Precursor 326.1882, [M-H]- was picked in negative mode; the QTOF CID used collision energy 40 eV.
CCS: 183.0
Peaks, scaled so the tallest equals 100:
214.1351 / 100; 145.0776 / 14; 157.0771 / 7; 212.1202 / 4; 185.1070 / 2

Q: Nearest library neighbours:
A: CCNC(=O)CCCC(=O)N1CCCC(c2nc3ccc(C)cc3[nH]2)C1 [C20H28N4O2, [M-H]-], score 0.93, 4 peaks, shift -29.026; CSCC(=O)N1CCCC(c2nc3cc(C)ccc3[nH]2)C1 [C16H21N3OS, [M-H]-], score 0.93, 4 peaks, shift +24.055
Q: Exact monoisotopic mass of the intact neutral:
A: 327.1947
Q: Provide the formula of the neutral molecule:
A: C19H25N3O2
Q: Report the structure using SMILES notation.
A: COC(C(=O)N1CCCC(c2nc3cc(C)ccc3[nH]2)C1)C1CC1
